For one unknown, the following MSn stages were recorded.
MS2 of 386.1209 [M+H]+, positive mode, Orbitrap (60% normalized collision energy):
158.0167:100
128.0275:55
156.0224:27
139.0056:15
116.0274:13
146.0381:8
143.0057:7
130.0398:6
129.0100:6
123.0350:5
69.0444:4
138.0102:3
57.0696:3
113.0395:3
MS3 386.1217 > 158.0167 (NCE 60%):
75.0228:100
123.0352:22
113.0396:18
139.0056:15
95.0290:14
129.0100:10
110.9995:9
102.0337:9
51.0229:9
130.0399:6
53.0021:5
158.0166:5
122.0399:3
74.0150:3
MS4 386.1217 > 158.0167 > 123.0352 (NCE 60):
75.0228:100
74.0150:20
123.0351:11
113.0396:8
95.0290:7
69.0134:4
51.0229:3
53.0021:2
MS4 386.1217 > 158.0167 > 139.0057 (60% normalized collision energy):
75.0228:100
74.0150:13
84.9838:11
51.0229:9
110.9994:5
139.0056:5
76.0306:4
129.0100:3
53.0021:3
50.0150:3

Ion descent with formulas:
C16H22ClFN5OS+ -(C9H16N4OS)-> C7H6ClFN+
Q: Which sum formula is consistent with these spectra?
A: C16H21ClFN5OS
Q: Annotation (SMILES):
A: Cc1nnc(SCC(=O)NC(C)(C)C)n1NCc1c(F)cccc1Cl
Q: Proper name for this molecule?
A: N-(tert-butyl)-2-({4-[(2-chloro-6-fluorobenzyl)amino]-5-methyl-4H-1,2,4-triazol-3-yl}sulfanyl)acetamide
